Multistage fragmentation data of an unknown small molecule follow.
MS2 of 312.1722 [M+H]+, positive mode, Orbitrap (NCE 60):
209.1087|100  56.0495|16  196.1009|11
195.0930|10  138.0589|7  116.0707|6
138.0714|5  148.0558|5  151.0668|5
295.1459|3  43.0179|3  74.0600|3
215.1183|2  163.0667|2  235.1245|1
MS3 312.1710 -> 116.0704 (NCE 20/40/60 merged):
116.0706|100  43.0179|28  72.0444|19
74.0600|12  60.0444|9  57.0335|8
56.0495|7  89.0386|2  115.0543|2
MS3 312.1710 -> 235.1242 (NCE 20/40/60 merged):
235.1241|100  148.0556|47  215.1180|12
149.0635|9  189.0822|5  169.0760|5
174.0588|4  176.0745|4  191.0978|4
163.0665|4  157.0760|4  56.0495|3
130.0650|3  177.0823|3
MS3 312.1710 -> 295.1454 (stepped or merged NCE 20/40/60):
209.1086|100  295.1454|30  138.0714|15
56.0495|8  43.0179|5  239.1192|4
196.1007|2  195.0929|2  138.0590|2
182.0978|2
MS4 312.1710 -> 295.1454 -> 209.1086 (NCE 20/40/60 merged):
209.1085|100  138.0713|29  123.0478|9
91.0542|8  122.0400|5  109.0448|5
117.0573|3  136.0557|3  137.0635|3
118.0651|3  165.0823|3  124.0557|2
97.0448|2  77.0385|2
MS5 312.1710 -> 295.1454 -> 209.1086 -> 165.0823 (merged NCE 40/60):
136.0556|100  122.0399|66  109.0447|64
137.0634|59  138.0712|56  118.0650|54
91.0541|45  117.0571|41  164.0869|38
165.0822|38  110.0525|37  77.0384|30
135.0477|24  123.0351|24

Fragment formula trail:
C15H23FN3O3+ -(C10H13FN2O)-> C5H10NO2+
C15H23FN3O3+ -(C2H7NO2)-> C13H16FN2O+
C15H23FN3O3+ -(H3N)-> C15H20FN2O3+ -(C4H6O2)-> C11H14FN2O+ -(C2H4O)-> C9H10FN2+
Determine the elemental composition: C15H22FN3O3
Translate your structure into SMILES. CC(=O)N(CC(O)CN)c1ccc(N2CCOCC2)c(F)c1
Name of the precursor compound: BL6BV7F8EG
